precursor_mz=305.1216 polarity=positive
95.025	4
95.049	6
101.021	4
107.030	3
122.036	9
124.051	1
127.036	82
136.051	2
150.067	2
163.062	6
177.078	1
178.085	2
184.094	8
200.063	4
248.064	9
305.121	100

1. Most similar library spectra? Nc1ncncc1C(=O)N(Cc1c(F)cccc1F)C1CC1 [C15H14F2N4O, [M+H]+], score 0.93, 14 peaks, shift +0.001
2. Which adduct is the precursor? [M+H]+
3. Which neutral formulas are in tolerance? C15H14F2N4O (+2.5 ppm), C7H21FN6O2S2 (-2.7 ppm), C10H23ClFN2O3P (+8.0 ppm), C10H17FN6O2S (+8.4 ppm); 44 CHNOPSFCl formulas within 10 ppm
4. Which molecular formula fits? C15H14F2N4O
5. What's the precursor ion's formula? C15H15F2N4O+
6. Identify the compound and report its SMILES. Nc1ncncc1C(=O)N(Cc1ccc(F)cc1F)C1CC1
7. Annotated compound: 4-amino-N-cyclopropyl-N-[(2,4-difluorophenyl)methyl]pyrimidine-5-carboxamide
8. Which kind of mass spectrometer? Bruker timsTOF Pro 2
9. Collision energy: stepped 20/40/60 eV
10. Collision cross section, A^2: 168.0
